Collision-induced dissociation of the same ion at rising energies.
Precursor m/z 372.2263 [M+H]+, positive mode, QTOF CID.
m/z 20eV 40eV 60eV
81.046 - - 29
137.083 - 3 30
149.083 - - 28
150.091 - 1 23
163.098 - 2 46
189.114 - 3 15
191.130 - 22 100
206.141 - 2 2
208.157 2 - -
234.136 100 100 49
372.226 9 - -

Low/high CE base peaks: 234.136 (C11H16N5O+) / 191.130 (C10H15N4+).
- Exercise: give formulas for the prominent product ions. 234.136 C11H16N5O+, 191.130 C10H15N4+, 189.114 C10H13N4+, 163.098 C8H11N4+, 149.083 C7H9N4+, 137.083 C6H9N4+, 81.046 C4H5N2+
- Determine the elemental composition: C17H25N9O
- Proposed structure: CNc1cc(N2CCCC2CNC(=O)NCCNc2cnccn2)ncn1
- Substance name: 3-({1-[6-(methylamino)pyrimidin-4-yl]pyrrolidin-2-yl}methyl)-1-{2-[(pyrazin-2-yl)amino]ethyl}urea
